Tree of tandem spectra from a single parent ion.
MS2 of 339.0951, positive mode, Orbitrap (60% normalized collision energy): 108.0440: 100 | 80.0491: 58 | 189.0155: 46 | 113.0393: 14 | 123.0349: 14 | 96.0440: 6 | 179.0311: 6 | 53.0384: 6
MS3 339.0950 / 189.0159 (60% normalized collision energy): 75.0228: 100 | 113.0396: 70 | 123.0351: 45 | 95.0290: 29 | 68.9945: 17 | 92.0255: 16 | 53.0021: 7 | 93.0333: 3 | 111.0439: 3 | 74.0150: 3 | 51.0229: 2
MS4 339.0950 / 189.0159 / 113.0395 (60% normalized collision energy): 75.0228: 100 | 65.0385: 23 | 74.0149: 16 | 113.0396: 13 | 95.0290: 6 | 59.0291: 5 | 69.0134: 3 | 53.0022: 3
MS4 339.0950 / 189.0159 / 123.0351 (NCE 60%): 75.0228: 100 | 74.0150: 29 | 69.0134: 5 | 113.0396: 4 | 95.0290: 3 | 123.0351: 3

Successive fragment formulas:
C16H14F3N2O3+, minus C8H10N2O gives C8H4F3O2+
PRECURSOR_TYPE: [M+H]+
MolecularFormula: C16H13F3N2O3
Deduced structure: O1CCN(C(=O)c2ccc(OC(F)(F)F)cc2)Cc2cccnc21
